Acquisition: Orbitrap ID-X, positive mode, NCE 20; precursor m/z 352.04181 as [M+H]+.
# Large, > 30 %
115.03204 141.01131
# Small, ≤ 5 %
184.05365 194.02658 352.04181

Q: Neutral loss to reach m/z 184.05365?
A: C7H4O3S
Q: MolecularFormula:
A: C14H13N3O4S2
Q: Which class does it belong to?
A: Benzothiazines
Q: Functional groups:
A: amide; sulfonamide; benzene ring; thiazole
Q: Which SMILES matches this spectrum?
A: Cc1cnc(NC(=O)C2=C(O)c3ccccc3S(=O)(=O)N2C)s1
Q: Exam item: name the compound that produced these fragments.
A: meloxicam
